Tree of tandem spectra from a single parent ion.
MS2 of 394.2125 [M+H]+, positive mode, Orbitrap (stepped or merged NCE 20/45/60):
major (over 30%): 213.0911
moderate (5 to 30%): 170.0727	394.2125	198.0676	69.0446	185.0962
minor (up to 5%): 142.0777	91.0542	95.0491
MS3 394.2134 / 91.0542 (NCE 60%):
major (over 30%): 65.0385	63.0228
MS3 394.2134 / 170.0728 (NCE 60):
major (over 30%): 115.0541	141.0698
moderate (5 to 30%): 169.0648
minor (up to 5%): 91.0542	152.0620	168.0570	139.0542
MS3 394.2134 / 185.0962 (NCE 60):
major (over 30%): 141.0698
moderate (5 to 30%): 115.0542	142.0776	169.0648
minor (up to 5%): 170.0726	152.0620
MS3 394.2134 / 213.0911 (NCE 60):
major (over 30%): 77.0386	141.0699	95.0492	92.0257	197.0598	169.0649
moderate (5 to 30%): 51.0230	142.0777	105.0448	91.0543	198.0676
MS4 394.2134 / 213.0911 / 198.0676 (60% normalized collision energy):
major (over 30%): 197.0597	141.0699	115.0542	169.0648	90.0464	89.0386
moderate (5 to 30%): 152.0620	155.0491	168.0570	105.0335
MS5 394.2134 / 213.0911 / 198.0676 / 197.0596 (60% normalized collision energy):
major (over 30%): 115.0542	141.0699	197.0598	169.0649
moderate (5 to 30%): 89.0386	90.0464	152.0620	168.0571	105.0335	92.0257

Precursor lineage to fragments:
C23H28N3O3+, minus C16H21N3O3 gives C7H7+
C23H28N3O3+, minus C11H18N3O2 gives C12H10O+
C23H28N3O3+, minus C10H15N3O2 gives C13H13O+
C23H28N3O3+, minus C9H15N3O gives C14H13O2+, minus CH3 gives C13H10O2+, minus H gives C13H9O2+
FORMULA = C23H27N3O3
SMILES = O(c1ccc(CNC2CC(Cn3ccnc3)CC2O)cc1)c1ccccc1OC
